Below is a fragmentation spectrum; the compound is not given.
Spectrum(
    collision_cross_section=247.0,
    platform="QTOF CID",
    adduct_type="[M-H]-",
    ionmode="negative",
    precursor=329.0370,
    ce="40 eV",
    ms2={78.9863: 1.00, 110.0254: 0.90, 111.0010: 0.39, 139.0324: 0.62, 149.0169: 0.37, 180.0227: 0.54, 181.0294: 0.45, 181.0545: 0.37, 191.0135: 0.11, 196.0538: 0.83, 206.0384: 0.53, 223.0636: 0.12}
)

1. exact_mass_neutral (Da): 330.0441
2. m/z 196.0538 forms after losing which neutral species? C3H3NO3S
3. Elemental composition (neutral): C13H15ClN2O4S
4. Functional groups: amide, lactam, benzene ring, aryl chloride
5. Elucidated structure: CN(Cc1ccc(Cl)cc1)C(=O)C1CS(=O)(=O)CC(=O)N1
6. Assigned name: (3R)-N-[(4-chlorophenyl)methyl]-N-methyl-1,1,5-trioxo-1lambda6-thiomorpholine-3-carboxamide
